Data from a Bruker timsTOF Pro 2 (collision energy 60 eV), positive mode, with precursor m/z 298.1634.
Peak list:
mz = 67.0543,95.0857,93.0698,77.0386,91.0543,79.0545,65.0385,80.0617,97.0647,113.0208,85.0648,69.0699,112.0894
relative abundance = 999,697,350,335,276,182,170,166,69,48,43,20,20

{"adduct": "[M+H]+", "neutral_mass": "297.1552", "precursor_ion": "C13H23F3NO3+", "formula": "C13H22F3NO3", "groups": "amide, methoxy, trifluoromethyl", "smiles": "FC(F)(F)COCCC(=O)NC1CC(C)(OC)C1(C)C", "name": "N-(3-methoxy-2,2,3-trimethylcyclobutyl)-3-(2,2,2-trifluoroethoxy)propanamide"}
